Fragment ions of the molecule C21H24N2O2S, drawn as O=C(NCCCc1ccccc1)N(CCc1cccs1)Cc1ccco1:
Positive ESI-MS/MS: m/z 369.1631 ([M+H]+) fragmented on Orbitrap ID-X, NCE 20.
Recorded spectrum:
81.033   43 (C5H5O+); 110.060   26 (C6H8NO+); 111.026   17 (C6H7S+); 136.112   4 (C9H14N+); 140.053   100 (C7H10NS+); 166.032   7 (C8H8NOS+); 191.052   13 (C11H11OS+); 208.079   11 (C11H14NOS+); 301.137   49 (C17H21N2OS+); 369.162   6 (C21H25N2O2S+)
